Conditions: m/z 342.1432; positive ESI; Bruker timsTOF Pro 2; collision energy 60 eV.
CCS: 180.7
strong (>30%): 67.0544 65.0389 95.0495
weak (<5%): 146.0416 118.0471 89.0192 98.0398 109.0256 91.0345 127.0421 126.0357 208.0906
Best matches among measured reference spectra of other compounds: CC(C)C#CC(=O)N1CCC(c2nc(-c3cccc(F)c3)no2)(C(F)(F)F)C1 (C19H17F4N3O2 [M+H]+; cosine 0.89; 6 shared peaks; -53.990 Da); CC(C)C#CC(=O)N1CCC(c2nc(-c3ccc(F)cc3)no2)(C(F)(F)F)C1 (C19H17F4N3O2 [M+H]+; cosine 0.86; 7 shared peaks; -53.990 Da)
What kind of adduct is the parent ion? [M+H]+
Monoisotopic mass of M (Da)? 341.1351
Candidate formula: C16H18F3N3O2
Which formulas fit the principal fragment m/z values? 95.0495 C6H7O+; 67.0544 C5H7+; 65.0389 C5H5+
SMILES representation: FC(F)(F)C1(c2nc(C3CC3)no2)CCN(C(=O)C#CC(C)C)C1
